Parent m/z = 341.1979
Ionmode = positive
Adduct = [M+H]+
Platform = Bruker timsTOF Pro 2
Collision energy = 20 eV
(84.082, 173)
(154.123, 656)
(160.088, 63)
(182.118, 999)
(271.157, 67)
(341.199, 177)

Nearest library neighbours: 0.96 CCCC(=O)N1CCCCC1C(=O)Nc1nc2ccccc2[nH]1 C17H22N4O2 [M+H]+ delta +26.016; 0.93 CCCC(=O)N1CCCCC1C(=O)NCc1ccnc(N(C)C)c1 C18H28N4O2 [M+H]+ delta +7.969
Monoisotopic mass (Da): 340.1899
What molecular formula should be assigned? C19H24N4O2
Functional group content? amide; benzene ring; piperidine; imidazole
Which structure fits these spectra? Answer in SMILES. CCCC(=O)N1CCCCC1C(=O)Nc1ccc(-c2ncc[nH]2)cc1
